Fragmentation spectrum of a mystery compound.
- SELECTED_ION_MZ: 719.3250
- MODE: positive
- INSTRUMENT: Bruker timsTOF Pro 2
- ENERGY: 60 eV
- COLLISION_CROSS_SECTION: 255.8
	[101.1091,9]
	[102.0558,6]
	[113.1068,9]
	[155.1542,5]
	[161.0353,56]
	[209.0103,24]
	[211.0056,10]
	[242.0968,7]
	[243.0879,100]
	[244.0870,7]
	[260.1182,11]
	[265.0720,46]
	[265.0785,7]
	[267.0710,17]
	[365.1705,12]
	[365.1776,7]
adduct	[2M+H]+
neutral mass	359.1594
precursor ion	C34H43N10O8+
formula	C17H21N5O4
rdbe	10
smiles	CC(C)(C)OC(=O)NC(C)(C)c1noc(-c2cccc3[nH]c(=O)[nH]c23)n1
name	tert-butyl N-{2-[5-(2-oxo-2,3-dihydro-1H-1,3-benzodiazol-4-yl)-1,2,4-oxadiazol-3-yl]propan-2-yl}carbamate
